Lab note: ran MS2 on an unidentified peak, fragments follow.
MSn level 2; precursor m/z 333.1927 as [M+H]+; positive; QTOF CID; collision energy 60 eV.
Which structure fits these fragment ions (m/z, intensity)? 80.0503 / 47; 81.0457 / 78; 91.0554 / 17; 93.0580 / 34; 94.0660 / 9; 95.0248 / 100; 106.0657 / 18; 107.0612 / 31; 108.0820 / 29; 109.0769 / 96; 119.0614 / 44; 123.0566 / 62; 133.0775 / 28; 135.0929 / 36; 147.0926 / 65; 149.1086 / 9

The [M+H]+ assignment implies a neutral mass of 333.1927 - 1.0073 = 332.1854 Da.
formula_candidates=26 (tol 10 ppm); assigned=C17H24N4O3; error=+1.8 ppm; rdbe=8
Interpreting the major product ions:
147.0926 C9H11N2+, loss of C8H14N2O3
135.0929 C8H11N2+, loss of C9H14N2O3
123.0566 C6H7N2O+, loss of C11H18N2O2
119.0614 C7H7N2+, loss of C10H18N2O3
109.0769 C6H9N2+, loss of C11H16N2O3
95.0248 C4H3N2O+, loss of C13H22N2O2
93.0580 C6H7N+, loss of C11H18N3O3
81.0457 C4H5N2+, loss of C13H20N2O3
80.0503 C5H6N+, loss of C12H19N3O3
Annotation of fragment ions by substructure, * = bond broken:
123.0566 *N1CC(=O)N(C2CC2)C1
109.0769 *C(*)c1cnn(CC)c1
81.0457 *Cn1cc(*)cn1
Assigned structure N1(C(=O)C2CCCOC2c2cnn(CC)c2)CC(=O)N(C2CC2)C1; molecular formula C17H24N4O3.
